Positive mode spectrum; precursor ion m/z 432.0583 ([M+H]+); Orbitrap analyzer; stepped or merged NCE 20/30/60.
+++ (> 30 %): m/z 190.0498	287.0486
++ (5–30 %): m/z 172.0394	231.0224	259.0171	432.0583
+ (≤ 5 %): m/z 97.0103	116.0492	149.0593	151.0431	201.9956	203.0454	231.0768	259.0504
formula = C20H15ClFN3O3S
smiles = CCn1c(SCC(=O)Nc2ccc(F)c(Cl)c2)nc2c(oc3ccccc32)c1=O
